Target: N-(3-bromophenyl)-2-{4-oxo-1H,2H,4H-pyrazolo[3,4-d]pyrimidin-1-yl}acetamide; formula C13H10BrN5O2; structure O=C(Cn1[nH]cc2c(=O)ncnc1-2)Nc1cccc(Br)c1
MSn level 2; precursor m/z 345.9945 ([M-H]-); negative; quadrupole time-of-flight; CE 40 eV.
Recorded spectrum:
147.0309 = 1000; 174.0186 = 711; 120.0212 = 445; 149.0462 = 267; 78.9186 = 178; 132.0199 = 125; 122.0353 = 114; 135.0317 = 98; 176.0342 = 92; 169.9616 = 86;
148.0162 = 81; 134.0239 = 72
